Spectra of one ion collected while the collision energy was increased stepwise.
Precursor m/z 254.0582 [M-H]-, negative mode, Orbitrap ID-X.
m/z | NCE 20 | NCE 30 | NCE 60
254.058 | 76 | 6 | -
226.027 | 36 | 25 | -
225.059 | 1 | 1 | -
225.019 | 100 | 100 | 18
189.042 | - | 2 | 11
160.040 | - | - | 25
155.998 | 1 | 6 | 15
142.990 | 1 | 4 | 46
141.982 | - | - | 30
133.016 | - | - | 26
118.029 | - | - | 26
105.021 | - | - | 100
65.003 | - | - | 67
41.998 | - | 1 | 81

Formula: C12H14ClNO3
Smiles: c1c(C(=O)NC2CC2)cc(OCC)c(O)c1Cl
